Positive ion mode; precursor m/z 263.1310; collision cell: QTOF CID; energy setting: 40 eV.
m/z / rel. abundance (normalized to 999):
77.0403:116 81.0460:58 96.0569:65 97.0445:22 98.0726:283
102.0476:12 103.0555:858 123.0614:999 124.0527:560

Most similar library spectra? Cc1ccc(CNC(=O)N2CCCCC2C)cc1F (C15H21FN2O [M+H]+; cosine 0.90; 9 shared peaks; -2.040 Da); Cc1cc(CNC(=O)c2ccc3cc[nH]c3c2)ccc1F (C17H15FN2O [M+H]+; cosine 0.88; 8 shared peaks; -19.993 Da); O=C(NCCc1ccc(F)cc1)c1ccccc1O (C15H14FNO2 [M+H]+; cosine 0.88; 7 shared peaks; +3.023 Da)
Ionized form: [M+H]+
Chemical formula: C13H15FN4O
Main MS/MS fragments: 123.0614 C8H8F+, 98.0726 C4H8N3+
Anyone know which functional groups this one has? urea; benzene ring; pyrazole; aryl fluoride
Molecular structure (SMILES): Cc1cc(NC(=O)NCCc2ccc(F)cc2)[nH]n1
